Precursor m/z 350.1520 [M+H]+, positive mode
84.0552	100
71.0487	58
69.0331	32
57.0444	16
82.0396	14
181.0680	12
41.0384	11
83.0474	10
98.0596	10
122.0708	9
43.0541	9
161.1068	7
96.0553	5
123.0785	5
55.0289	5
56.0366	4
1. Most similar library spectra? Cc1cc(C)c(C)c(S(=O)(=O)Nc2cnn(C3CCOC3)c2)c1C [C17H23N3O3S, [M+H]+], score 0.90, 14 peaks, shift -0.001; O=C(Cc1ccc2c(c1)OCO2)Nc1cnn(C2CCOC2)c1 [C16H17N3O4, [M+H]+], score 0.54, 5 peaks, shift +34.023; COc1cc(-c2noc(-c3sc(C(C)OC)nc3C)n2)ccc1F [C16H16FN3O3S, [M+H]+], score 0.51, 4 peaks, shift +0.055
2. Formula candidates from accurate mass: C11H26Cl2FN5O2 (-0.1 ppm), C17H23N3O3S (-3.7 ppm), C13H24F4NO3P (+5.0 ppm); 31 CHNOPSFCl formulas within 5 ppm
3. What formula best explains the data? C17H23N3O3S
4. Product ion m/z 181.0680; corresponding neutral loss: C7H11N3O2
5. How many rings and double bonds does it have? 8
6. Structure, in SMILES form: CC(C)(C)c1ccc(S(=O)(=O)Nc2cnn(C3CCOC3)c2)cc1
7. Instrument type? Orbitrap ID-X
8. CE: NCE 60%
